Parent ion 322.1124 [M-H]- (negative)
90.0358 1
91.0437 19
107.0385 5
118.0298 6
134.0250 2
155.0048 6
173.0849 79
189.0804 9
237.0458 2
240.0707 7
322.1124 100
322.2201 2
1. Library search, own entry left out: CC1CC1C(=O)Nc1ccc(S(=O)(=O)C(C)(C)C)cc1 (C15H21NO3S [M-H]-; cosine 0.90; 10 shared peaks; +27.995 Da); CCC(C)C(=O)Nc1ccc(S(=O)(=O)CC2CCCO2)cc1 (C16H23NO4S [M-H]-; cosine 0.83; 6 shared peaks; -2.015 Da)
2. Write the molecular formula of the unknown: C16H21NO4S
3. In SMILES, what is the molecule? CC1CC1C(=O)Nc1ccc(S(=O)(=O)CC2CCCO2)cc1
4. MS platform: Bruker timsTOF Pro 2
5. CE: stepped 20/40/60 eV
6. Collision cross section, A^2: 181.7
